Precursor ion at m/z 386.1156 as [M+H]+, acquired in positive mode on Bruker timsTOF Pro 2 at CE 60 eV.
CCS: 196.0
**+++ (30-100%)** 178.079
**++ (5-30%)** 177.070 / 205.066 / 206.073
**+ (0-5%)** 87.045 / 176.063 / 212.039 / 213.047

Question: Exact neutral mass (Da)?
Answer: 385.1081
Question: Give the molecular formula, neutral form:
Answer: C21H20ClNO4
Question: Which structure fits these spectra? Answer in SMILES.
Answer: Clc1ccc2oc(CNC(=O)CC3OCCCO3)c(-c3ccccc3)c2c1
